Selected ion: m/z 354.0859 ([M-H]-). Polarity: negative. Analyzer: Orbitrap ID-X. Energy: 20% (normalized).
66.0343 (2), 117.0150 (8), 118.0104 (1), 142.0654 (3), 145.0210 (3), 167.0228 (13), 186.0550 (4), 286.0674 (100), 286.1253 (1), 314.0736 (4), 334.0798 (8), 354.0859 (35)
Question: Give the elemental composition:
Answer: C16H13F4N3O2
Question: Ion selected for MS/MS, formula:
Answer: C16H12F4N3O2-
Question: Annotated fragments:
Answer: 334.0798 C16H11F3N3O2-, 314.0736 C16H10F2N3O2-, 167.0228 C5H3F4N2-
Question: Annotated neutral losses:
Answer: FH (hydrogen fluoride) to 334.0798
Question: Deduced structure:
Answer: C(F)(F)C1=NN(C(=O)c2ccccc2-n2cccc2)C(O)(C(F)F)C1
